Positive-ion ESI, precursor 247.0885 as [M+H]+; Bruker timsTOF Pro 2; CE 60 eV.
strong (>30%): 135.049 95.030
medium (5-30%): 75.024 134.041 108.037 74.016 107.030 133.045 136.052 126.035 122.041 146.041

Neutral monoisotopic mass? 246.0805. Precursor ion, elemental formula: C13H12FN2O2+. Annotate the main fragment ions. 95.030 C6H4F+. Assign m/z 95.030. C6H4F+. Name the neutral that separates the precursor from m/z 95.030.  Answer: C7H8N2O2. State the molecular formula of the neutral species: C13H11FN2O2. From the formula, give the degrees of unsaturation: 9. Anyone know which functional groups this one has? carboxylic acid, benzene ring, pyrazole, aryl fluoride. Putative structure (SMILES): O=C(O)c1nn(-c2ccccc2F)c2c1CCC2. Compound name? 1-(2-fluorophenyl)-1H,4H,5H,6H-cyclopenta[c]pyrazole-3-carboxylic acid.
